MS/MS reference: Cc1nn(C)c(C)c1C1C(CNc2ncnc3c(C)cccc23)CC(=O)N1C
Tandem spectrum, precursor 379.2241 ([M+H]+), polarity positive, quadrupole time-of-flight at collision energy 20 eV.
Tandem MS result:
379.225   1000 = C21H27N6O+ | 269.140   312 = C15H17N4O+ | 220.145   206 = C12H18N3O+ | 208.145   471 = C11H18N3O+ | 172.088   512 = C10H10N3+ | 160.087   147 = C9H10N3+ | 110.061   685 = C6H8NO+
